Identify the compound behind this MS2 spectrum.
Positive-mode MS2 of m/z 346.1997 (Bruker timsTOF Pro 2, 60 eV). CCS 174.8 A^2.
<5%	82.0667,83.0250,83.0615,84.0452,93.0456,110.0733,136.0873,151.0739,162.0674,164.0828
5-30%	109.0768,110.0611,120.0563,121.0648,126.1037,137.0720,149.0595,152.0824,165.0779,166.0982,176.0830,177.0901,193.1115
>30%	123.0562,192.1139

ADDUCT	[M+H]+
FORMULA	C16H23N7O2
SMILES	COc1cc(C)nc(N2CCN(C(=O)CCCn3cncn3)CC2)n1
NAME	1-[4-(4-methoxy-6-methylpyrimidin-2-yl)piperazin-1-yl]-4-(1H-1,2,4-triazol-1-yl)butan-1-one
